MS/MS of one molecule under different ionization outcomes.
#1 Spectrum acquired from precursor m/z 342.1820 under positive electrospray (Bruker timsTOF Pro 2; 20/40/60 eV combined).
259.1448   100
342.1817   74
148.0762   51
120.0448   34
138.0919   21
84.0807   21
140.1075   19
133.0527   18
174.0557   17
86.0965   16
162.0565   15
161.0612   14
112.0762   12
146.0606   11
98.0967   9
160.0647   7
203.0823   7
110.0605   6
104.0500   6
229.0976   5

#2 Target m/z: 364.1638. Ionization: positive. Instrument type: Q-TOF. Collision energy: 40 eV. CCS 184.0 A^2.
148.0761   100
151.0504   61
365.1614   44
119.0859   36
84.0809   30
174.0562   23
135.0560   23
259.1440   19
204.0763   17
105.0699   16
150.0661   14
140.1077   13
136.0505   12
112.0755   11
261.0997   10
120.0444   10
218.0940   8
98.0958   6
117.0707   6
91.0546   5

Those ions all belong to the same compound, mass 341.1747 from 342.1820 as [M+H]+; 341.1746 from 364.1638 as [M+Na]+.
State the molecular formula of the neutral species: C19H23N3O3. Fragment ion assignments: from the [M+Na]+ precursor, 174.0562 C10H8NO2+, 151.0504 C7H7N2O2+, 148.0761 C9H10NO+, 135.0560 C7H7N2O+, 84.0809 C5H10N+. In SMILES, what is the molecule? c1(CN2CC(C(=O)N3CCCCC3)Oc3ccccc32)cc(C)on1.
